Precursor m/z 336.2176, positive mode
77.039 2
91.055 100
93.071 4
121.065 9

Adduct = [M+H]+
Neutral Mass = 335.2097
Formula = C19H29NO4
Precursor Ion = C19H30NO4+
Smiles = O(Cc1ccccc1OC)CC(O)CN1CCOC2CCCCC21
Instrument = Bruker timsTOF Pro 2
Collision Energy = 60 eV
Ccs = 172.6
